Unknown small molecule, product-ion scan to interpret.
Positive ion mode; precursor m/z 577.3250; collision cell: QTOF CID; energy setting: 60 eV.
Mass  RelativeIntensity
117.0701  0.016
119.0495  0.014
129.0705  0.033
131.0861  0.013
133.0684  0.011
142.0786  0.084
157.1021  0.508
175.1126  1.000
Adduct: [2M+H]+. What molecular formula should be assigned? C15H20N4O2. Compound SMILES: CC(C)(C)Cc1ccccc1C(=O)NCc1n[nH]c(=O)[nH]1. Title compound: 2-(2,2-dimethylpropyl)-N-[(5-oxo-4,5-dihydro-1H-1,2,4-triazol-3-yl)methyl]benzamide.
